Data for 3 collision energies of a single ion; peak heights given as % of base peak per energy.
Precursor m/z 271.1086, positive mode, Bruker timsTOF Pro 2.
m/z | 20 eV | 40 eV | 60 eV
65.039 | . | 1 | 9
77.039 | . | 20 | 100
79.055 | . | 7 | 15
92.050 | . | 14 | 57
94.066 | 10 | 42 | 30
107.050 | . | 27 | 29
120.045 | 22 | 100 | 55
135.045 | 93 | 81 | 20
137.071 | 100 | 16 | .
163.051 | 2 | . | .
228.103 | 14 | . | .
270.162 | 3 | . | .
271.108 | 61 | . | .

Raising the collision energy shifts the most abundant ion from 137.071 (C7H9N2O+) to 77.039 (C6H5+).
adduct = [M+H]+
fragments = 228.103 C14H14NO2+; 137.071 C7H9N2O+; 135.045 C8H7O2+; 120.045 C7H6NO+; 107.050 C7H7O+; 94.066 C6H8N+; 92.050 C6H6N+; 79.055 C6H7+
formula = C15H14N2O3
smiles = Cc1ccc(O)c(C(=O)Nc2ccc(C(N)=O)cc2)c1
